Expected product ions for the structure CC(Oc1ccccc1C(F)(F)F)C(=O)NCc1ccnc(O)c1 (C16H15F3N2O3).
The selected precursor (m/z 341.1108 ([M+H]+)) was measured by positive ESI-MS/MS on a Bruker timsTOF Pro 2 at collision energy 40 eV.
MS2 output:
```
Mz 80.0498 Int 100 C5H6N+
Mz 108.0448 Int 91 C6H6NO+
Mz 123.0559 Int 85
Mz 125.0710 Int 12 C6H9N2O+
Mz 134.0607 Int 18
Mz 146.0607 Int 12
Mz 151.0873 Int 57
Mz 253.0978 Int 42
```
